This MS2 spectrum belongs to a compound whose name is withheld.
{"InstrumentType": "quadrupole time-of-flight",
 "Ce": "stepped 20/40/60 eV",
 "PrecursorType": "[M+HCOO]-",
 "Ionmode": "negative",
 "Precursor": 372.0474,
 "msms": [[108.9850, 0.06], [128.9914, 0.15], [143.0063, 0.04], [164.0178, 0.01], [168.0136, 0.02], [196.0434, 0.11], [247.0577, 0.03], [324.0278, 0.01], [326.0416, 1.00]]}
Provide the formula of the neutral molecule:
C15H15ClFNO2S
Structure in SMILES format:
Cc1ccc(NCc2ccc(Cl)c(F)c2)cc1S(C)(=O)=O
Best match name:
N-[(4-chloro-3-fluorophenyl)methyl]-3-methanesulfonyl-4-methylaniline
